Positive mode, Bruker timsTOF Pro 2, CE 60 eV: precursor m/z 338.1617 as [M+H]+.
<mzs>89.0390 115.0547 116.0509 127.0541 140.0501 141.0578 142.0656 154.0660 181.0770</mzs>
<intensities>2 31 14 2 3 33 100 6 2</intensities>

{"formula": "C18H19N5O2", "name": "6-{[4-(3-methoxypyrrolidine-1-carbonyl)-1H-1,2,3-triazol-1-yl]methyl}quinoline", "smiles": "c1cc(Cn2cc(C(=O)N3CCC(OC)C3)nn2)cc2cccnc12"}
